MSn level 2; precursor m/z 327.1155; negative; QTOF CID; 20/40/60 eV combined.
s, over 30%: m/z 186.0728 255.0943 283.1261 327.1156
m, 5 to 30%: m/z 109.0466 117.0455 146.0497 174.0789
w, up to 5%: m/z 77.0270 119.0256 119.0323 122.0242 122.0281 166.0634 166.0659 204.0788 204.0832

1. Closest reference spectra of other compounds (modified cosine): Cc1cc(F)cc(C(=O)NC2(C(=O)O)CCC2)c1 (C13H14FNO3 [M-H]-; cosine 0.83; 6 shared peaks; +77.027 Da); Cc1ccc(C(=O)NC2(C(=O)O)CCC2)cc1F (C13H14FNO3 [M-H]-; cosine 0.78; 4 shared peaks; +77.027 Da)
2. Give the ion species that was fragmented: [M-H]-
3. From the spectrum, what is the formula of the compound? C18H17FN2O3
4. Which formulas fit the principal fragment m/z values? 283.1261 C17H16FN2O-, 255.0943 C15H12FN2O-, 204.0832 C12H11FNO-, 186.0728 C12H9FN-, 109.0466 C7H6F-
5. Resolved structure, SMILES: O=C(O)c1cc(C(=O)N(Cc2ccccc2F)C2CCC2)ccn1
